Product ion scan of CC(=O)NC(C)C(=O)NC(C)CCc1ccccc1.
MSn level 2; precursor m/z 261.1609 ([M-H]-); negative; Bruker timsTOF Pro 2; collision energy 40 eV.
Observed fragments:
219.1508[100]
87.0567[77]
91.0550[13]
220.1500[9]
Ion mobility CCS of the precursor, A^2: 168.7
